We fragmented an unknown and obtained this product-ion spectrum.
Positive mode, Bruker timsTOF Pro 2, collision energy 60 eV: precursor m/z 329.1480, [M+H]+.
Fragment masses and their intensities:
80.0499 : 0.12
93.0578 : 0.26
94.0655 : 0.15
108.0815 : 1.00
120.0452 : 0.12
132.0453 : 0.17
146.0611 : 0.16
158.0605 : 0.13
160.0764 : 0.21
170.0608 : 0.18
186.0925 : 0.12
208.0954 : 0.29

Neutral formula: C16H19F3N2O2. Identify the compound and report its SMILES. C(O)(CN1CCC(c2nc3ccccc3o2)CC1)CC(F)(F)F. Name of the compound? 1-[4-(1,3-benzoxazol-2-yl)piperidin-1-yl]-4,4,4-trifluorobutan-2-ol.
